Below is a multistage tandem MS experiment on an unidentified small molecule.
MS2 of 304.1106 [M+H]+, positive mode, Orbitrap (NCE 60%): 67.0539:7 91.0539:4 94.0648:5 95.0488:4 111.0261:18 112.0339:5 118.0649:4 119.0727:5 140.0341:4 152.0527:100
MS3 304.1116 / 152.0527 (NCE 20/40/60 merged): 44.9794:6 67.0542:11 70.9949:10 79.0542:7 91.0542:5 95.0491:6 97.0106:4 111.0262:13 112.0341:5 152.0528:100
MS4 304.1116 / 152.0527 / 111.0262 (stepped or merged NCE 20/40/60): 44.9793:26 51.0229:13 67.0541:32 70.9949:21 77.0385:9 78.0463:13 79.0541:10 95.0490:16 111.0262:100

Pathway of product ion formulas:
C15H18N3O2S+, minus C7H8N2O2 gives C8H10NS+, minus C2H3N gives C6H7S+
formula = C15H17N3O2S
smiles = CN(Cc1nc2c(s1)CCCC2)C(=O)c1ccc[nH]c1=O
